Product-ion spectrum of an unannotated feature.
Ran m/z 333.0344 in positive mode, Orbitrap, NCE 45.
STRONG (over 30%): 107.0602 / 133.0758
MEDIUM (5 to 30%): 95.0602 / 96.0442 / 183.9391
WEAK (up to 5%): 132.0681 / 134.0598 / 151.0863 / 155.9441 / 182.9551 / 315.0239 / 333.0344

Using [M+H]+, the arithmetic 333.0344 - 1.0073 gives 332.0271 Da for M.
The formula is C14H13BrN4O (-0.5 ppm, RDBE 10).
Can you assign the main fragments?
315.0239 C14H12BrN4+, loss of water (H2O)
183.9391 C6H3BrNO+, loss of C8H11N3
133.0758 C8H9N2+, loss of C6H5BrN2O
107.0602 C6H7N2+, loss of C8H7BrN2O
95.0602 C5H7N2+, loss of C9H7BrN2O
Substructures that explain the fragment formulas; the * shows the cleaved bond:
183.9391 *C(=O)c1cncc(Br)c1
133.0758 *C1CN(c2ccccn2)C1
95.0602 *N(*)c1ccccn1
Structure: C1(NC(=O)c2cncc(Br)c2)CN(c2ccccn2)C1 (C14H13BrN4O).
